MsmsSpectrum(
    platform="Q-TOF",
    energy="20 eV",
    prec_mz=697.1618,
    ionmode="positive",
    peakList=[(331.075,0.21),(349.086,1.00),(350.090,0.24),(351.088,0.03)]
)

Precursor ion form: [2M+H]+
Deduce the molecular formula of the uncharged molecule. C16H16N2O5S
